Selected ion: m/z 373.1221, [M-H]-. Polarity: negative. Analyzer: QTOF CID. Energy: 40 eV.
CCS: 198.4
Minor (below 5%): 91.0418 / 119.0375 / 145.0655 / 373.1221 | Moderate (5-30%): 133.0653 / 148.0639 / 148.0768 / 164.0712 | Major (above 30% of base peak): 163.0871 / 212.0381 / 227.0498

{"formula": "C19H22N2O4S", "smiles": "CN(C)C(=O)c1ccc(S(=O)(=O)NCC2CCOc3ccccc32)cc1"}
